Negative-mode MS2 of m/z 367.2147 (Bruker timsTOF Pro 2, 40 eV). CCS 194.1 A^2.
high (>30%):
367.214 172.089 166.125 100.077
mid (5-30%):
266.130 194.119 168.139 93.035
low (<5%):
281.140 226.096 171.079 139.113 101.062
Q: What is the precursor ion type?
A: [M-H]-
Q: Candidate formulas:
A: C21H28N4O2 (+2.0 ppm), C15H30F2N4O4 (-4.2 ppm), C16H34FN2O4P (-5.6 ppm), C14H25FN10O (+6.2 ppm), C9H25F5N10 (+9.8 ppm); 41 CHNOPSFCl formulas within 10 ppm
Q: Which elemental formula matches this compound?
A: C21H28N4O2
Q: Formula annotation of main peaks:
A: 281.140 C16H17N4O-; 266.130 C16H16N3O-; 194.119 C11H16NO2-; 172.089 C10H10N3-; 168.139 C10H18NO-; 166.125 C10H16NO-; 100.077 C5H10NO-; 93.035 C6H5O-
Q: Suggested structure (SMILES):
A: Cc1ccccc1-n1nccc1NC(=O)C1CCN(C(=O)C(C)(C)C)CC1
